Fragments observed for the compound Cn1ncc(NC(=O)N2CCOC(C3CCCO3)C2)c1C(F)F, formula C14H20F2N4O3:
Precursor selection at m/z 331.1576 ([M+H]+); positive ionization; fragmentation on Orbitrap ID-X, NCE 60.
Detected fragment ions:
strong (>30%): 56.0492 [C3H6N+] 71.0488 [C4H7O+] 74.0597 [C3H8NO+] 97.0645 [C6H9O+] 154.0411 [C6H5FN3O+]
medium (5-30%): 43.0177 [C2H3O+] 44.0493 [C2H6N+] 55.0176 [C3H3O+] 57.0696 [C4H9+] 58.0649 [C3H8N+] 67.0539 [C5H7+] 69.0696 [C5H9+] 70.0284 [C3H4NO+] 72.0441 [C3H6NO+] 79.0539 [C6H7+] 85.0520 85.0645 [C5H9O+] 86.0598 [C4H8NO+] 136.0506 [C6H6N3O+] 177.0775 [C8H9N4O+]
